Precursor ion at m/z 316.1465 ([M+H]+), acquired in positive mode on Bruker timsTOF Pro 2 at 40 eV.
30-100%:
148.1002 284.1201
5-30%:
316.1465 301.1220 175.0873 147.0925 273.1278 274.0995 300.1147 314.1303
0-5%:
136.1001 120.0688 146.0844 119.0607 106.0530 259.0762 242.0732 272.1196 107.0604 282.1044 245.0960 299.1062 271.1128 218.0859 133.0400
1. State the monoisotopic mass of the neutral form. 315.1383
2. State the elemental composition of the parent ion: C17H19FN3O2+
3. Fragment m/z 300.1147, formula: C16H15FN3O2+
4. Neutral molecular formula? C17H18FN3O2
5. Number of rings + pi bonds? 10
6. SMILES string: c1nc(N2CCCC2)ccc1C(=O)Nc1ccc(F)cc1OC
